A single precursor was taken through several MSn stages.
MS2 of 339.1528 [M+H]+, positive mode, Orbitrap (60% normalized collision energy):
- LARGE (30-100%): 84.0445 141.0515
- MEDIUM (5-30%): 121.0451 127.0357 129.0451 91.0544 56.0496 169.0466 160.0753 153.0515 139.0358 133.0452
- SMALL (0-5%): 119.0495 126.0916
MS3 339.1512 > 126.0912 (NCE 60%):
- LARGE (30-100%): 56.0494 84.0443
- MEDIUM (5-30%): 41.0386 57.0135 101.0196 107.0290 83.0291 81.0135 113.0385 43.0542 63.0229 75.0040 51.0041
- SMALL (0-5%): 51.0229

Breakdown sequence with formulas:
C17H21F2N2O3+ -(C10H9F2NO2)-> C7H12NO+
Which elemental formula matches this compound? C17H20F2N2O3
Candidate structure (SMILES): CC(C)N1C(=O)CCC1C(=O)NC1(c2c(F)cccc2F)COC1
Record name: (2S)-N-[3-(2,6-difluorophenyl)oxetan-3-yl]-5-oxo-1-(propan-2-yl)pyrrolidine-2-carboxamide
